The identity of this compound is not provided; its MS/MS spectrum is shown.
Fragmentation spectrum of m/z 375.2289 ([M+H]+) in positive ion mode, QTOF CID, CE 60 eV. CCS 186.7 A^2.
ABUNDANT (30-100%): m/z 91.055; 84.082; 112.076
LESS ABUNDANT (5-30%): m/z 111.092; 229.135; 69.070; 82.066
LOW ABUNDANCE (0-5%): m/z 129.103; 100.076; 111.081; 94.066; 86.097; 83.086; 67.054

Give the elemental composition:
C21H30N2O4
Which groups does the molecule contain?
carboxylic acid, amide, benzene ring, piperidine
Annotated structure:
CCC(CC)(CC(=O)O)NC(=O)C1CCCN(C(=O)Cc2ccccc2)C1
